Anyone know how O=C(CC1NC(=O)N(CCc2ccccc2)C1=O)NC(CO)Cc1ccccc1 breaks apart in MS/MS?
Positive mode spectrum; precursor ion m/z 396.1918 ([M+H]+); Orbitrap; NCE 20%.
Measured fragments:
378.1816	100
117.0698	16
134.0964	16
152.1070	14
244.1081	12
335.1755	10
396.1920	8
91.0542	6
245.0921	6
105.0699	4
203.0817	2
